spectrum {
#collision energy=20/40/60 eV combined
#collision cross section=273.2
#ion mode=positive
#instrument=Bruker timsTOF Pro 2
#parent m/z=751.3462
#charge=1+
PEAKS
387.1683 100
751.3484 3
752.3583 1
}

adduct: [2M+Na]+
formula: C22H24N2O3
rdbe: 12
